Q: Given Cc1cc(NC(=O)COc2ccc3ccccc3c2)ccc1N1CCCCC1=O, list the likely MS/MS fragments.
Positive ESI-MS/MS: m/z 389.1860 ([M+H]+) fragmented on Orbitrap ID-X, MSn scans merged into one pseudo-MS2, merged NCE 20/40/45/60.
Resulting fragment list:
# dominant [over 30%]
118.0650; 217.1336; 245.1284; 389.1858
# intermediate [5 to 30%]
65.0385; 91.0541; 119.0728; 128.0619; 129.0697; 146.0599; 147.0677; 155.0602; 157.0646; 199.1229; 205.1335; 231.1128
